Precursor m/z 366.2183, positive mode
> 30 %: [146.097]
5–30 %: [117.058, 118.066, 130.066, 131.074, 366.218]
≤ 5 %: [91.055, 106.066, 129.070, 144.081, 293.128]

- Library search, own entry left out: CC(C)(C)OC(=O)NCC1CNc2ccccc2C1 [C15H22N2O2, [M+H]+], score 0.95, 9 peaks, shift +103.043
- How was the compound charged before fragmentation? [M+H]+
- Neutral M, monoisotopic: 365.2103
- Possible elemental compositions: C22H27N3O2 (+1.9 ppm), C16H29F2N3O4 (-4.4 ppm), C20H26F3N3 (+8.6 ppm); 35 CHNOPSFCl formulas within 10 ppm
- Best-fit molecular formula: C22H27N3O2
- Compound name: N,N-diethyl-3-[2-(2-methyl-2,3-dihydro-1H-indol-1-yl)acetamido]benzamide
- Annotated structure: CCN(CC)C(=O)c1cccc(NC(=O)CN2c3ccccc3CC2C)c1
- Instrument: Bruker timsTOF Pro 2
- Which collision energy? 20/40/60 eV combined
- Collision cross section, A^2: 194.6
